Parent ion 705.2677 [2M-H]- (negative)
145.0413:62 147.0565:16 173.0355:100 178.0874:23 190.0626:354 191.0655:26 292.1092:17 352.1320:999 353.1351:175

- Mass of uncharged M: 353.1376
- Elemental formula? C19H19N3O4
- Formula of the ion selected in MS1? C38H37N6O8-
- Main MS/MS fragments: 352.1320 C19H18N3O4-; 190.0626 C9H8N3O2-; 173.0355 C9H5N2O2-
- Molecular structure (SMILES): Cc1ccccc1C(CC(=O)O)NC(=O)Cn1c(=O)[nH]c2ccccc21
- Instrument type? Bruker timsTOF Pro 2
- CE: stepped 20/40/60 eV
- Collision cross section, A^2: 250.6
